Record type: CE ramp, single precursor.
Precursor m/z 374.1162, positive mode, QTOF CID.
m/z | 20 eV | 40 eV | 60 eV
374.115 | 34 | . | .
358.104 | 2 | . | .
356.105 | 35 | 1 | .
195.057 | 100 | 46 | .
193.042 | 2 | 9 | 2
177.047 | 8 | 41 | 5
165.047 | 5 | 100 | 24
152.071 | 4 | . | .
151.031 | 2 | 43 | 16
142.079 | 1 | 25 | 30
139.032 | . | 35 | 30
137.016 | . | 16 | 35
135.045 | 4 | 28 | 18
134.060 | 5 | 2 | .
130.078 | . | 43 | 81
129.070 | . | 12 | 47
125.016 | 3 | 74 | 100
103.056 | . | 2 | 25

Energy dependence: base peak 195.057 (C11H12ClO+) at low CE -> 125.016 (C7H6Cl+) at high CE.
ADDUCT: [M+H]+
FRAGMENTS: 356.105 C20H19ClNO3+, 195.057 C11H12ClO+, 177.047 C11H10Cl+, 165.047 C10H10Cl+, 151.031 C9H8Cl+, 142.079 C11H10+, 139.032 C8H8Cl+, 137.016 C8H6Cl+
FORMULA: C20H20ClNO4
SMILES: O=C(O)c1cccc(CNC(=O)C2(c3cccc(Cl)c3)CCOCC2)c1
NAME: 3-({[4-(3-chlorophenyl)oxan-4-yl]formamido}methyl)benzoic acid
